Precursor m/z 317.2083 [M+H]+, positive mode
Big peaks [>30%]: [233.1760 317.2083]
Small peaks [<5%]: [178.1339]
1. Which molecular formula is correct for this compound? C16H24N6O
2. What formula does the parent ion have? C16H25N6O+
3. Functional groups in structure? tertiary amine, piperazine, pyrimidine
4. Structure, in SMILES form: CCc1c(C)nc(C)nc1N1CCN(Cc2nnc(C)o2)CC1
5. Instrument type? Orbitrap ID-X
6. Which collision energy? NCE 20%
